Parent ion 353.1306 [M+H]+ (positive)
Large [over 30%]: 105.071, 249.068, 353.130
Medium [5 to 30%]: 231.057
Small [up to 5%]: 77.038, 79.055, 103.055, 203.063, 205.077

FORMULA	C20H17FN2O3
PRECURSOR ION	C20H18FN2O3+
FRAGMENTS	249.068 C12H10FN2O3+, 231.057 C12H8FN2O2+, 205.077 C11H10FN2O+, 203.063 C11H8FN2O+
SMILES	Cc1cc(=O)c(C(=O)OCCc2ccccc2)nn1-c1ccccc1F
INSTRUMENT	Bruker timsTOF Pro 2
COLLISION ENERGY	20 eV
CCS	177.8
